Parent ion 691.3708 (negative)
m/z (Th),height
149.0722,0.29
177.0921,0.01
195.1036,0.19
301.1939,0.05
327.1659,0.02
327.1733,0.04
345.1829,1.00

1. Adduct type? [2M-H]-
2. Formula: C19H26N2O4
3. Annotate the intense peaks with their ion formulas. 345.1829 C19H25N2O4-, 195.1036 C11H15O3-, 149.0722 C8H9N2O-
4. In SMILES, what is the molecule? CC(=O)Nc1ccc(NC(=O)C(C)(CC(=O)O)C2CCCCC2)cc1
5. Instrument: Bruker timsTOF Pro 2
6. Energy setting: 20/40/60 eV combined
7. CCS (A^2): 265.2
